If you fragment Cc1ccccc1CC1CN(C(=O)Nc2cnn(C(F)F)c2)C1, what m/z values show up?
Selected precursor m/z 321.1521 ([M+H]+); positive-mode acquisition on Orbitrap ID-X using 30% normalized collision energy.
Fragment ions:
peaks = [(145.101,100,"C11H13+"),(143.085,17,"C11H11+"),(134.052,12,"C4H6F2N3+"),(105.070,8,"C8H9+"),(87.035,8),(321.150,5),(181.032,5,"C7H3F2N4+"),(117.070,4,"C9H9+")]
